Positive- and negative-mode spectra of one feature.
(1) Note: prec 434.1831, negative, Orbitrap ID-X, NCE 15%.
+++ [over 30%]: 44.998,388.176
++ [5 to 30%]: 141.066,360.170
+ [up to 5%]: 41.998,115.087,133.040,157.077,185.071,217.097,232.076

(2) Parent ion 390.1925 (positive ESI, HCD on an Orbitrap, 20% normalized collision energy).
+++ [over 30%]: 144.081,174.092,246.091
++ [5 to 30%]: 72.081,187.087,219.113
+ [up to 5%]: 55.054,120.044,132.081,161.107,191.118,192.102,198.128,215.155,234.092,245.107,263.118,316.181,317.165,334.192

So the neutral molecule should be 389.1849 from 434.1831 as [M+HCOO]-; 389.1852 from 390.1925 as [M+H]+.
Formula: C22H23N5O2
Fragments: from the [M+H]+ precursor, 187.087 C11H11N2O+; 144.081 C10H10N+; 72.081 C4H10N+
Class: Organoheterocyclic compounds > Benzo-1,2,3-triazines
Smiles: CC(C)C(C(=O)NCCc1c[nH]c2ccccc12)n1nnc2ccccc2c1=O
Name: EiM07-17983
